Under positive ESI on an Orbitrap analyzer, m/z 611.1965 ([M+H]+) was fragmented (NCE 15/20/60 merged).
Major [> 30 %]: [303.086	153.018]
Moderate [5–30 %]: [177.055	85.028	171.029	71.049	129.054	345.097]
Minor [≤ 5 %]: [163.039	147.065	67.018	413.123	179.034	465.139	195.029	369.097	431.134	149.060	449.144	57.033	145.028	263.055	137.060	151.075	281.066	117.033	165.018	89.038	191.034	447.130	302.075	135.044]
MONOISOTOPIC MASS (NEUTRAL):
610.1898
Precursor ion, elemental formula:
C28H35O15+
Top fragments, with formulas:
303.086 C16H15O6+, 177.055 C10H9O3+, 153.018 C7H5O4+
Which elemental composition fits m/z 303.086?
C16H15O6+
Identify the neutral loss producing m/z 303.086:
C12H20O9
Neutral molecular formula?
C28H34O15
What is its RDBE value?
12
Structural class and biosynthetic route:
Shikimates and Phenylpropanoids > Flavonoids
Which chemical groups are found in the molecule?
ketone, phenol, alcohol, methoxy, glycoside, benzene ring
Structure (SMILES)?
c1(C2CC(=O)c3c(O)cc(OC4OC(COC5OC(C)C(O)C(O)C5O)C(O)C(O)C4O)cc3O2)ccc(OC)c(O)c1
State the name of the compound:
hesperidin
In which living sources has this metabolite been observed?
Citrus reticulata, Citrus deliciosa, Citrus unshiu, among others
